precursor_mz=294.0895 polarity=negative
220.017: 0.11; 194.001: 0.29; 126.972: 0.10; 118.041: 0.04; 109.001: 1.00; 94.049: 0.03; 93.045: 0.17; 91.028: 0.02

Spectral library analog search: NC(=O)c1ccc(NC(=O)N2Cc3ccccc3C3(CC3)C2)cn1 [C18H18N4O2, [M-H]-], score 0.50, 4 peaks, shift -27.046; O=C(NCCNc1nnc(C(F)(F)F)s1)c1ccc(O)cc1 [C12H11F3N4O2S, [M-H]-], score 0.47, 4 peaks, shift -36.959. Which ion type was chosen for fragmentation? [M-H]-. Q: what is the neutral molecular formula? C11H16F3N3OS. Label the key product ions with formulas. 220.017 C7H5F3N3S-, 194.001 C5H3F3N3S-. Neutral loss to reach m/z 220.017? C4H10O. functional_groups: trifluoromethyl. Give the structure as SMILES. CC(C)(C)OC1CC(Nc2nnc(C(F)(F)F)s2)C1. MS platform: Bruker timsTOF Pro 2. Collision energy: 40 eV. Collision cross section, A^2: 179.2.
